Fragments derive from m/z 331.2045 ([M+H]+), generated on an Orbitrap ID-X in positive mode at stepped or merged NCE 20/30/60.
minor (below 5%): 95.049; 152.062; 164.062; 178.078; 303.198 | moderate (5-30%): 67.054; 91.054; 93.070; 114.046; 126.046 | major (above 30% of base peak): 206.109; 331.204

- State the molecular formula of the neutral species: C17H23FN6
- Tentative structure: CC(C)(C)c1cn(C2CC3CCC(C2)N3c2ncncc2F)nn1
